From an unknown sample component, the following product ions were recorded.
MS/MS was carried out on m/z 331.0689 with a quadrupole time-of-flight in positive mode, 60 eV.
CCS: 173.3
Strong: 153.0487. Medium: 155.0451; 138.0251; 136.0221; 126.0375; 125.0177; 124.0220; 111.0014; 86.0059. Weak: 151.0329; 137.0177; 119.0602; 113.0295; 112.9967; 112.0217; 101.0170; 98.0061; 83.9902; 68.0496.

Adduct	[M+H]+
Formula	C15H14N4OS2
Smiles	O=C(Nc1nc2ccccc2s1)C1CCCN1c1nccs1
